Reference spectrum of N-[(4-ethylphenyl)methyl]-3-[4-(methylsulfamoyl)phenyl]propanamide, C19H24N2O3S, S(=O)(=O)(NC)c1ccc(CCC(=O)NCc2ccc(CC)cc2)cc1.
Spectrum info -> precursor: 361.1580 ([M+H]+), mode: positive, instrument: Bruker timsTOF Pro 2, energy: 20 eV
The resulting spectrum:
m/z|intensidad|asignación
117.0706|27|C9H9+
119.0860|999|C9H11+
226.0541|128|C10H12NO3S+
255.0808|105|
361.1585|109|C19H25N2O3S+
